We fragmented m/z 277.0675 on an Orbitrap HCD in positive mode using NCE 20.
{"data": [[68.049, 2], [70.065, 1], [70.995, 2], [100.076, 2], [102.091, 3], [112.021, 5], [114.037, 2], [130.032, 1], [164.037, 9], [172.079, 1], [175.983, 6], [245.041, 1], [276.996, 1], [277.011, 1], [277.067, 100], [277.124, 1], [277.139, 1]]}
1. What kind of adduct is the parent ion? [M+H]+
2. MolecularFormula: C10H16N2O3S2
3. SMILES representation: COC1CCN(S(=O)(=O)c2sc(C)nc2C)C1
